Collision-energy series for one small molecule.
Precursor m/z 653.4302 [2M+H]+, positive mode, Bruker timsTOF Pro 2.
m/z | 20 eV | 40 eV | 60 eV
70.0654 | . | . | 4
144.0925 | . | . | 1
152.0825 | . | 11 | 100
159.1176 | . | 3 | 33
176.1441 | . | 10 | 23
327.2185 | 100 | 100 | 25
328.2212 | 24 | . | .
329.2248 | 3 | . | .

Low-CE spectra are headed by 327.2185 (C19H27N4O+); high-CE spectra are headed by 152.0825 (C7H10N3O+).
Question: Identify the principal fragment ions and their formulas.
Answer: 327.2185 C19H27N4O+, 176.1441 C12H18N+, 159.1176 C12H15+, 152.0825 C7H10N3O+
Question: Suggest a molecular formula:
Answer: C19H26N4O
Question: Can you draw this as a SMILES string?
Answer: Cc1ccc(C)c(C2CCCN2C(=O)Nc2c(C)nn(C)c2C)c1
